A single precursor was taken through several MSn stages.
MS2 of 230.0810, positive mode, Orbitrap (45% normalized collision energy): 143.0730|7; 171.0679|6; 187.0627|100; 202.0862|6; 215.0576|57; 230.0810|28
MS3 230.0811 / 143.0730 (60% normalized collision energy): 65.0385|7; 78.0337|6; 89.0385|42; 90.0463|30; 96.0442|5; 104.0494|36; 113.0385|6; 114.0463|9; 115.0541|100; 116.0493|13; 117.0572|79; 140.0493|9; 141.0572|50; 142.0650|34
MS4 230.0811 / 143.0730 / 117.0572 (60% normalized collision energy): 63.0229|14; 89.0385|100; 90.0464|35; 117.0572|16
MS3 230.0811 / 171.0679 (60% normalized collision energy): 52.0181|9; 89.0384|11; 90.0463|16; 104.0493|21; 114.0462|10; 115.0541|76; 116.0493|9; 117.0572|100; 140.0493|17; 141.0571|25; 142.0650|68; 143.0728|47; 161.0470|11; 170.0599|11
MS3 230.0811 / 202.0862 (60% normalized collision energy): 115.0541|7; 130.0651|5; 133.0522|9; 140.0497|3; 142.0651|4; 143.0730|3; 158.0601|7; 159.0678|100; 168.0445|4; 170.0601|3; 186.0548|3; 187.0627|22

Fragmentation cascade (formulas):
C13H12NO3+, minus C3H3O3 gives C10H9N+, minus C2H2 gives C8H7N+
C13H12NO3+, minus C2H3O2 gives C11H9NO+
C13H12NO3+, minus CO gives C12H12NO2+
Adduct	[M+H]+
Formula	C13H11NO3
Smiles	O(C)c1ccc(-c2cncc(C(=O)O)c2)cc1
